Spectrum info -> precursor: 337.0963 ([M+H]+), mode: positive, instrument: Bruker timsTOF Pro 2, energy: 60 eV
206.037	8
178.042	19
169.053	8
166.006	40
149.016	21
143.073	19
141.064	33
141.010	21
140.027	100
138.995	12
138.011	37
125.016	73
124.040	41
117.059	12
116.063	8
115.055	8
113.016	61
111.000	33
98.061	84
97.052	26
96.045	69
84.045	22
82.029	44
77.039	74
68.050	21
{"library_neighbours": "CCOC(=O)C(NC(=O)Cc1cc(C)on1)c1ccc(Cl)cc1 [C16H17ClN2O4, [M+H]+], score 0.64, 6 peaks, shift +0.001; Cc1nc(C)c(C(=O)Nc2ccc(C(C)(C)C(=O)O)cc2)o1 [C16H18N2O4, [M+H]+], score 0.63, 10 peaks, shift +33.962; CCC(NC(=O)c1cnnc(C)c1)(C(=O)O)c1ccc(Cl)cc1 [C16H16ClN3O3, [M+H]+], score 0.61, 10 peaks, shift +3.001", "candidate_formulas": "C19H16ClF3 (-0.7 ppm), C14H22ClO5P (-0.9 ppm), C16H17ClN2O4 (+4.0 ppm), C12H13FN8OS (-8.0 ppm), C9H22FN2O6PS (-8.9 ppm); 94 CHNOPSFCl formulas within 10 ppm", "formula": "C16H17ClN2O4", "fragments": "140.027 C7H7ClN+; 125.016 C7H6Cl+; 124.040 C6H6NO2+; 113.016 C6H6Cl+; 98.061 C5H8NO+; 96.045 C5H6NO+; 82.029 C4H4NO+; 77.039 C6H5+", "diagnostic_ions": "125.016 = chlorobenzyl; 77.039 = phenyl", "rdbe": "9", "smiles": "CCOC(=O)C(NC(=O)c1oc(C)nc1C)c1ccc(Cl)cc1"}
